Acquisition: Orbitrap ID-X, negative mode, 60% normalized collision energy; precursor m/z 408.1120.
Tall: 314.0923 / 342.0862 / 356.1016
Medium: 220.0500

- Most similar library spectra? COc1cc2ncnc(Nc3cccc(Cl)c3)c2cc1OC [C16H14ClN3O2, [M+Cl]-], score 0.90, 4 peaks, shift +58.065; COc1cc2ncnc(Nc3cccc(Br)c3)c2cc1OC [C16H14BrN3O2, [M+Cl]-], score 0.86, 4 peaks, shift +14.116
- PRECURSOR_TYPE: [M+Cl]-
- Neutral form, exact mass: 373.1426
- Proposed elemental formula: C22H19N3O3
- Note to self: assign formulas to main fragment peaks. 314.0923 C19H12N3O2-
- What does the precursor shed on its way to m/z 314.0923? C3H7ClO
- Chemical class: Diphenylethers
- Identify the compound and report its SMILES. COc1cc2ncnc(Nc3ccc(Oc4ccccc4)cc3)c2cc1OC
